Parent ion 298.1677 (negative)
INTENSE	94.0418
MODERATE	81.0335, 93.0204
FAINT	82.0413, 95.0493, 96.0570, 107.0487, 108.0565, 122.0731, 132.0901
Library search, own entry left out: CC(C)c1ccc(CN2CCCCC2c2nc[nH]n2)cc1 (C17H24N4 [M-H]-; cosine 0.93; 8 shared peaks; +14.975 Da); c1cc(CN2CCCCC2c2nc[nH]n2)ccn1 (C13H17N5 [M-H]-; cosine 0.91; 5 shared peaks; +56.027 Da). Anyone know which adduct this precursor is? [M-H]-. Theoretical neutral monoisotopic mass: 299.1746. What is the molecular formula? C16H21N5O. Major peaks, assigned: 107.0487 C7H7O-, 94.0418 C4H4N3-, 93.0204 C3HN4-. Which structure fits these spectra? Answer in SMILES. CNC(=O)c1ccc(CN2CCCCC2c2nc[nH]n2)cc1. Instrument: Bruker timsTOF Pro 2. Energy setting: 60 eV. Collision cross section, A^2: 176.2.
